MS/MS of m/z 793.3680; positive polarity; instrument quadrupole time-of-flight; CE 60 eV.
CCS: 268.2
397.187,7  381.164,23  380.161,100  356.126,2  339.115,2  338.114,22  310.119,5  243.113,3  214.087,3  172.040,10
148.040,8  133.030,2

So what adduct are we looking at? [2M+H]+. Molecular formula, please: C21H24N4O4. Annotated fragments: 397.187 C21H25N4O4+, 380.161 C21H22N3O4+, 338.114 C18H16N3O4+, 310.119 C17H16N3O3+, 243.113 C14H15N2O2+, 172.040 C10H6NO2+, 148.040 C8H6NO2+. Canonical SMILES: CC(C)c1cc(C(=O)N2CC3CN(C(=O)c4cccc(C(N)=O)c4)CC3C2)on1.
